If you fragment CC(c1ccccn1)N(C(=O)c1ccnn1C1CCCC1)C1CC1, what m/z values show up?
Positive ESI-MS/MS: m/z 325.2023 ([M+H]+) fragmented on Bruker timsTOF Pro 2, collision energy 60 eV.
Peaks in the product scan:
78.0345	10	C5H4N+
95.0249	100	C4H3N2O+
106.0659	33	C7H8N+
185.0589	3
